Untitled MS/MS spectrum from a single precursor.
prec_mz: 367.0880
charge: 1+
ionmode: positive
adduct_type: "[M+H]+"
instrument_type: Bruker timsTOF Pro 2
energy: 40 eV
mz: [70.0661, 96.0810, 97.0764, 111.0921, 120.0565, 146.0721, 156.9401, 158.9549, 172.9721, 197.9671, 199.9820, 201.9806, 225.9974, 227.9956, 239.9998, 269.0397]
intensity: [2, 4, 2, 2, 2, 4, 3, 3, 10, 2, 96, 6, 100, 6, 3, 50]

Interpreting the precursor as [M+H]+ gives M = 367.0880 - 1.0073, i.e. 366.0807 Da.
Allowing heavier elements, C14H19BrN6O fits at +1.0 ppm (RDBE 8).
Formulas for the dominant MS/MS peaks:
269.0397 C10H14BrN4+, loss of C4H6N2O
225.9974 C8H9BrN3+, loss of C6H11N3O
199.9820 C6H7BrN3+, loss of C8H13N3O
158.9549 C4H4BrN2+, loss of C10H16N4O
146.0721 C8H8N3+, loss of C6H12BrN3O
96.0810 C6H10N+, loss of C8H10BrN5O
Explained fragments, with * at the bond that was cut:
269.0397 *C(C)N1CCN(c2ncncc2Br)CC1
225.9974 *CCN(CC*)c1ncncc1Br
158.9549 *c1ncncc1Br
Hence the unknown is CCc1noc(C(C)N2CCN(c3ncncc3Br)CC2)n1, corresponding to C14H19BrN6O.
